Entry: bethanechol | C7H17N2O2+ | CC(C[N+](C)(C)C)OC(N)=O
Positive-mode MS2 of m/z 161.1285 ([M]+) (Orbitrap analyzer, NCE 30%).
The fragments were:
mass,Intensity (%),ion
41.0384,8,C3H5+
59.0488,78,C3H7O+
60.0805,14,C3H10N+
100.1117,4,C6H14N+
102.0546,100,C4H8NO2+
